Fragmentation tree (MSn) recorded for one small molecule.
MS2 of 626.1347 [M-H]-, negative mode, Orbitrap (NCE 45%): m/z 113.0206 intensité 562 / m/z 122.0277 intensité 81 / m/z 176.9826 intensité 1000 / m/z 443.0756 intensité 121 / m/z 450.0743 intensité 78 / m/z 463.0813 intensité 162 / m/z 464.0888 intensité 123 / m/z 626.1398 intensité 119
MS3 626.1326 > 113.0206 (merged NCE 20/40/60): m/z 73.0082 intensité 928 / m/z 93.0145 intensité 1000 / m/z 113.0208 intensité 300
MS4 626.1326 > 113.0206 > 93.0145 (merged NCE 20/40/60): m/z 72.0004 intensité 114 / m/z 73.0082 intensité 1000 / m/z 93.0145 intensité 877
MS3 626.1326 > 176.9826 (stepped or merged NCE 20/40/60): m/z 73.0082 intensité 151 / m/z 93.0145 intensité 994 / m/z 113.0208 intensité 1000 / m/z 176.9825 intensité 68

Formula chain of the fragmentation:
C29H26F2N5O5S2- -(C23H23N5O5S2)-> C6H3F2- -(FH)-> C6H2F-
C29H26F2N5O5S2- -(C23H23N5O3S)-> C6H3F2O2S-
FORMULA: C29H27F2N5O5S2
SMILES: COc1ncc(-c2ccc3nccc(C#CCN4CCN(S(C)(=O)=O)CC4)c3c2)cc1NS(=O)(=O)c1ccc(F)cc1F
